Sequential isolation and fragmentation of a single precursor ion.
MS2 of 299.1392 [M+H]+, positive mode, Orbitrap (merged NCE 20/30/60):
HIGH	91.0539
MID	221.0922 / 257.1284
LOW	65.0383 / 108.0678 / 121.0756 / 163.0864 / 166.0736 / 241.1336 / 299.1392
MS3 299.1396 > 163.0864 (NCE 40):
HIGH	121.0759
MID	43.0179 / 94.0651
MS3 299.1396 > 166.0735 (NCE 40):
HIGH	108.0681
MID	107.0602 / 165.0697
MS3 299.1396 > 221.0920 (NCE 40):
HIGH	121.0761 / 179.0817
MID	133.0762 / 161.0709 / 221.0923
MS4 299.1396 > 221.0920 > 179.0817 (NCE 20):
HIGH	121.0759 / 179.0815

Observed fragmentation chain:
C17H19N2O3+ -(C8H8O2)-> C9H11N2O+
C17H19N2O3+ -(C9H9O)-> C8H10N2O2+
C17H19N2O3+ -(C6H6)-> C11H13N2O3+ -(C2H2O)-> C9H11N2O2+
Formula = C17H18N2O3
Smiles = CC(=O)Nc1ccc(NC(=O)COCc2ccccc2)cc1
